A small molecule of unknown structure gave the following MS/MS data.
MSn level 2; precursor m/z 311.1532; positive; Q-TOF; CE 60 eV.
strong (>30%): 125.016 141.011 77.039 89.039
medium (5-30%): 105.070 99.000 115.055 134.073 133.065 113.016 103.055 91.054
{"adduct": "[M+H]+", "formula": "C16H23ClN2O2", "smiles": "CCOc1cccc(Cl)c1CN1CCCN(C(C)=O)CC1"}
